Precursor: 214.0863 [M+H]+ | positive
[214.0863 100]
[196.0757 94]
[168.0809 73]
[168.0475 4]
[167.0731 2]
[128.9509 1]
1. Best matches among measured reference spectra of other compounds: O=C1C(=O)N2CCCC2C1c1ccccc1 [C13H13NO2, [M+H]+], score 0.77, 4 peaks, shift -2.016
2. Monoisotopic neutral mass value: 213.0790
3. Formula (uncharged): C13H11NO2
4. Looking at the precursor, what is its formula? C13H12NO2+
5. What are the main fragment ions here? 196.0757 C13H10NO+, 168.0809 C12H10N+
6. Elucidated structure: O=C(O)C1(c2nccc3ccccc23)CC1
7. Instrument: Orbitrap ID-X
8. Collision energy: NCE 20%
